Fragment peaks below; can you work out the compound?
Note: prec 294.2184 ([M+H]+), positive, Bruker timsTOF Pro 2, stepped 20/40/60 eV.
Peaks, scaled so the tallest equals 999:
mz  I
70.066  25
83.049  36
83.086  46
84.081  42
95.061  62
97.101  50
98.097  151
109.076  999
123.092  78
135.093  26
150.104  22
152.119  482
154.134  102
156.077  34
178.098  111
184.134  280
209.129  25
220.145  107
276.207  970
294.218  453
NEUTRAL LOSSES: H2O (water) to 276.207
FORMULA: C16H27N3O2
SMILES: C1Cc2c(cnn2C)CN(C(=O)CC(O)CC(C)(C)C)C1
